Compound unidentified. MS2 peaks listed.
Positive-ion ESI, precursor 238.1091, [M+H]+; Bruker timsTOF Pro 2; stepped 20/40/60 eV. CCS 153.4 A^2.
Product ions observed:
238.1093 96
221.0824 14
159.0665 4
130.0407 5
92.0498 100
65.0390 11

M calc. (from [M+H]+): 238.1091 - 1.0073 = 237.1018 Da
Tolerance 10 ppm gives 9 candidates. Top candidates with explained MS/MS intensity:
C13H11N5 +1.6 ppm, 100%
C10H12FN5O -3.2 ppm, 100%
C12H16ClN3 -6.1 ppm, 83%
C12H15NO4 +7.2 ppm, 100%
C10H17F2NOS +8.1 ppm, 22%
Candidate C13H11N5 preferred (+1.6 ppm, RDBE 11); candidates such as C12H15NO4 achieve the same coverage only with more heteroatom kinds.
Annotated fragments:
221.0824 C13H9N4+, loss of ammonia (H3N)
159.0665 C8H7N4+, loss of C5H5N
130.0407 C7H4N3+, loss of C6H8N2
92.0498 C6H6N+, loss of C7H6N4
Output: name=N-[(pyridin-3-yl)methyl]pyrido[2,3-b]pyrazin-6-amine; formula=C13H11N5; smiles=c1cc2nccnc2nc1NCc1cccnc1
